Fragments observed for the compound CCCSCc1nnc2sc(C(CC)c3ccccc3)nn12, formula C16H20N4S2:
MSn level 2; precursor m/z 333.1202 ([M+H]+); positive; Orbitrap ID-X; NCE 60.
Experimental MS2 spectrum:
56.9792 ... 8 (C2HS+) / 83.9900 ... 100 / 91.0539 ... 28 (C7H7+) / 119.0853 ... 3 (C9H11+)
